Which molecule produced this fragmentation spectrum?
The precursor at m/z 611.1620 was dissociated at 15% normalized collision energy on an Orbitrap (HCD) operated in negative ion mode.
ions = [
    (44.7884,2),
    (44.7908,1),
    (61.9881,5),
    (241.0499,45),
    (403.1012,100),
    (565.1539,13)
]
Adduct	[M+HCOO]-
Formula	C26H30O14
Smiles	OCC1OC(Oc2cc(O)cc(-c3cc4ccc(OC5OC(CO)C(O)C(O)C5O)cc4o3)c2)C(O)C(O)C1O
Name	Mulberroside F
Main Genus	Morus
